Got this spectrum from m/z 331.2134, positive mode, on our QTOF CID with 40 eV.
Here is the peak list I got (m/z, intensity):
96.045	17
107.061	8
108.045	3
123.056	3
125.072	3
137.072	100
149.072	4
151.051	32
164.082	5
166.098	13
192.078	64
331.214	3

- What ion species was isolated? [M+H-H2O]+
- Write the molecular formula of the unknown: C18H28N4O3
- Candidate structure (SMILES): CCOC(=O)c1cnc(NC2CC(N3CCOCC3)C2(C)C)nc1C
- Which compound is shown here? ethyl 2-{[2,2-dimethyl-3-(morpholin-4-yl)cyclobutyl]amino}-4-methylpyrimidine-5-carboxylate
